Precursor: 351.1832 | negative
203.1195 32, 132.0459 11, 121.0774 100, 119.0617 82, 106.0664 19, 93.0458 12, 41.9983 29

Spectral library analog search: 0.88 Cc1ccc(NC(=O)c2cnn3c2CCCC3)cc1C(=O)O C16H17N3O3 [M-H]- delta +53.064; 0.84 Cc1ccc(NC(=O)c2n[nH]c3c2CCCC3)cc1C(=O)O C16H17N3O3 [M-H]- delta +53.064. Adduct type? [M-H]-. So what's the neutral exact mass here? 352.1899. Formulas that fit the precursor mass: C12H26ClFN8O (+0.7 ppm), C20H24N4O2 (+1.6 ppm), C14H26F2N4O4 (-4.9 ppm); 20 CHNOPSFCl formulas within 5 ppm. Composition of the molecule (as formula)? C20H24N4O2. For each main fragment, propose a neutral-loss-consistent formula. 203.1195 C12H15N2O-, 132.0459 C8H6NO-, 121.0774 C7H9N2-, 119.0617 C7H7N2-, 106.0664 C7H8N-, 93.0458 C5H5N2-, 41.9983 CNO-. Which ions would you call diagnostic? 41.9983 = cyanate. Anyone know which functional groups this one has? amide, benzene ring, pyrazole. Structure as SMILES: Cc1ccc(C(=O)NCC2CC2)cc1NC(=O)c1cnn2c1CCCC2. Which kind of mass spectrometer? Orbitrap ID-X. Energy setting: NCE 60.
